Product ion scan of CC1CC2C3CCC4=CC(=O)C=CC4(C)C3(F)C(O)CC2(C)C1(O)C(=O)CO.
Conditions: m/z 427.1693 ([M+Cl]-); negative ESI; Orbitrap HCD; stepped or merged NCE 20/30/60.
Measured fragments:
292.110:4 307.134:2 325.145:2 361.181:15 427.168:100
